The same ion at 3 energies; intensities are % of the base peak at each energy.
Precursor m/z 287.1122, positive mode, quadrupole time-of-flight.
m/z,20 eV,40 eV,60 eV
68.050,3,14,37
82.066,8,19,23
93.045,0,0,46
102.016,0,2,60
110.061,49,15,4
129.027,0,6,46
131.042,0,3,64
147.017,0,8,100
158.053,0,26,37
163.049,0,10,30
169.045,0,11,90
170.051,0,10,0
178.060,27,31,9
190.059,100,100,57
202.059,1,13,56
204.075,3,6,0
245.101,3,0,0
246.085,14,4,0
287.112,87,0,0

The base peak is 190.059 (C7H7F3N3+) when the collision energy is low and 147.017 (C5H2F3N2+) when it is high.
1. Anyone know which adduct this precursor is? [M+H]+
2. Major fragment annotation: 190.059 C7H7F3N3+, 178.060 C6H7F3N3+, 147.017 C5H2F3N2+, 110.061 C6H8NO+, 82.066 C5H8N+, 68.050 C4H6N+
3. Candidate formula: C12H13F3N4O
4. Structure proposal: Cc1noc(C)c1CN(C)c1nccc(C(F)(F)F)n1
